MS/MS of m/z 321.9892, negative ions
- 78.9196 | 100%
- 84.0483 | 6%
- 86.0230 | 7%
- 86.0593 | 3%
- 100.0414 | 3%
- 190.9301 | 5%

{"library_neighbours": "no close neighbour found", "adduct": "[M-H]-", "formula": "C11H12BrF2NO3", "diagnostic_ions": "78.9196 = bromide", "smiles": "CC(O)C(CO)NC(=O)c1cc(F)cc(Br)c1F", "instrument": "Bruker timsTOF Pro 2", "collision_energy": "40 eV", "ccs": "158.2"}
